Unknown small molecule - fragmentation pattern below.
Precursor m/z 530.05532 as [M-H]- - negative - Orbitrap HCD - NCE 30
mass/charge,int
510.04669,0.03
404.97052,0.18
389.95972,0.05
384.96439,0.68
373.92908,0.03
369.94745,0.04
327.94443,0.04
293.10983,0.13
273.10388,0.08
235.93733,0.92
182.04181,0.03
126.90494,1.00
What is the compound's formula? C21H21F3IN3O2
Structure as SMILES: c1(C(=O)N2CC(O)(C3CCCCN3)C2)ccc(F)c(F)c1Nc1ccc(I)cc1F
Putative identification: Cobimetinib
